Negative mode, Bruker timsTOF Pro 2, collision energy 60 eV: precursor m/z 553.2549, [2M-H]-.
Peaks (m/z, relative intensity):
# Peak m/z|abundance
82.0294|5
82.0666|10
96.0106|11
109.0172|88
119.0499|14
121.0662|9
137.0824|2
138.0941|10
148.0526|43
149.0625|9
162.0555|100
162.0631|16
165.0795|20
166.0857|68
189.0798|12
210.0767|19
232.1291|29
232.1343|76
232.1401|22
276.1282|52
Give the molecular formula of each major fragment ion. 232.1343 C14H18NO2-, 210.0767 C10H12NO4-, 189.0798 C11H11NO2-, 165.0795 C9H11NO2-, 162.0555 C9H8NO2-, 148.0526 C9H8O2-, 119.0499 C8H7O-, 109.0172 C5H3NO2-
The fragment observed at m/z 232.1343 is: C14H18NO2-
Formula: C15H19NO4
Sum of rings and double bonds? 7
Detected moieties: carboxylic acid, imide
Identify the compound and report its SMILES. CC(C)CC(C(=O)O)N1C(=O)C2C3C=CC(C3)C2C1=O
